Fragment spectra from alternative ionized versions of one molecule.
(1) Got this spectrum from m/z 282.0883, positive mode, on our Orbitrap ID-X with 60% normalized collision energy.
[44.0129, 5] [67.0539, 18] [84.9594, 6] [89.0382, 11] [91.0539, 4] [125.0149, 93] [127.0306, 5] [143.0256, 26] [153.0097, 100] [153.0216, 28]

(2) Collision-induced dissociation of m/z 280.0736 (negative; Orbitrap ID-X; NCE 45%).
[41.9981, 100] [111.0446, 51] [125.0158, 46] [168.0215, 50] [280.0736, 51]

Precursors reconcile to 281.0810 from 282.0883 as [M+H]+; 281.0809 from 280.0736 as [M-H]-.
Question: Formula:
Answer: C14H16ClNO3
Question: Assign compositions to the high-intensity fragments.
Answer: from the [M+H]+ precursor, 153.0097 C8H6ClO+; 125.0149 C7H6Cl+; 89.0382 C7H5+; 67.0539 C5H7+; 44.0129 CH2NO+
Question: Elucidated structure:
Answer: Cc1ccc(C(=O)NC2CCC(C(=O)O)C2)cc1Cl
